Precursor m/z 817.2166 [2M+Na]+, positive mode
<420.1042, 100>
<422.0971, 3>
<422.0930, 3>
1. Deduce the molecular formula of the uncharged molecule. C17H23N3O4S2
2. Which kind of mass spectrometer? Bruker timsTOF Pro 2
3. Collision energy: 20/40/60 eV combined
4. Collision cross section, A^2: 287.4
